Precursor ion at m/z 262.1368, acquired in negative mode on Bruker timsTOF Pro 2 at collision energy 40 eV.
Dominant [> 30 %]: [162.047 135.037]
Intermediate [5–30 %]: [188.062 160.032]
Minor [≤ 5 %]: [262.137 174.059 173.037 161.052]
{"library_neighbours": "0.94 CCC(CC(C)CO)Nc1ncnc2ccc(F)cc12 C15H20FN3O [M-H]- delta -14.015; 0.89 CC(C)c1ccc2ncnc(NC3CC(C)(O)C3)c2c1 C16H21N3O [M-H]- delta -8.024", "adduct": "[M-H]-", "formula": "C14H18FN3O", "name": "3-[(6-fluoroquinazolin-4-yl)amino]-4-methylpentan-1-ol", "smiles": "CC(C)C(CCO)Nc1ncnc2ccc(F)cc12"}
